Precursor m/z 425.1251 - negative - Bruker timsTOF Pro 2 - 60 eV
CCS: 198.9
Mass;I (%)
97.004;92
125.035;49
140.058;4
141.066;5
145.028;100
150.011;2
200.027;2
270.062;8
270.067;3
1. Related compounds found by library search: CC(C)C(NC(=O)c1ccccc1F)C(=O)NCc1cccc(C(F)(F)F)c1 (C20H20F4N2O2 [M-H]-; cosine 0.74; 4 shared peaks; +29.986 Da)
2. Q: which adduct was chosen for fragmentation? [M-H]-
3. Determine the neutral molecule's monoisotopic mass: 426.1322
4. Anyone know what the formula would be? C21H22ClF3N2O2
5. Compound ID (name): 2-[(2-chlorophenyl)formamido]-3-methyl-N-{1-[3-(trifluoromethyl)phenyl]ethyl}butanamide
6. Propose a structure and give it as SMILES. CC(NC(=O)C(NC(=O)c1ccccc1Cl)C(C)C)c1cccc(C(F)(F)F)c1
